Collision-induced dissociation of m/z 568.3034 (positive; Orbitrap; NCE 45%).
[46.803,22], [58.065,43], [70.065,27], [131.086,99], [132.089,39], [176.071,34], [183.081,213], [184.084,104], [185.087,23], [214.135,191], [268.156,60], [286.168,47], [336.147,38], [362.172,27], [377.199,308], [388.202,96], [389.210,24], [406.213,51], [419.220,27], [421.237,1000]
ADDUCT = [M+H]+
FORMULA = C32H37N7O3
SMILES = COc1ccc(N(C(=O)Nc2c(C)cccc2C)c2cc(Nc3ccc(N4CCN(C)CC4)cc3)ncn2)c(OC)c1
NAME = HG-9-91-01
